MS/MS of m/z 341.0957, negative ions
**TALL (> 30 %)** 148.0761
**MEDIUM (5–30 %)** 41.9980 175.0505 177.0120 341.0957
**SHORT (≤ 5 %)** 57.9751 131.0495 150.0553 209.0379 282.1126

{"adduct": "[M-H]-", "formula": "C18H18N2O3S", "fragments": "177.0120 C8H5N2OS-, 148.0761 C9H10NO-, 41.9980 CNO-", "diagnostic_ions": "41.9980 = cyanate", "smiles": "COC(=O)c1ccccc1NC(=S)NC(=O)CCc1ccccc1", "instrument": "Orbitrap ID-X", "collision_energy": "stepped or merged NCE 15/20/30/60"}
